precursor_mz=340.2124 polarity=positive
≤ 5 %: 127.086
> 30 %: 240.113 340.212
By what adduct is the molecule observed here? [M+H]+. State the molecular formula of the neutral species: C19H25N5O. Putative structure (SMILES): CN1CCN(C(=O)N2CCC(c3ccc4cccnc4n3)CC2)CC1. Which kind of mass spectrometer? Orbitrap ID-X. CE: 20% (normalized).
